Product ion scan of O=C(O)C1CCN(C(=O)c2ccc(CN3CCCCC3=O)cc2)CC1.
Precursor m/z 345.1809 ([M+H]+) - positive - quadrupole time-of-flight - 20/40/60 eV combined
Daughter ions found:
82.065	37	C5H8N+
84.081	23	C5H10N+
89.039	32	C7H5+
90.046	21	C7H6+
91.054	302	C7H7+
105.033	26	C7H5O+
112.076	35	C6H10NO+
128.069	38
156.081	34	C11H10N+
188.108	69	C12H14NO+
200.108	34	C13H14NO+
216.103	999	C13H14NO2+
218.116	108	C13H16NO2+
228.102	41	C14H14NO2+
246.113	61	C14H16NO3+
345.181	372	C19H25N2O4+
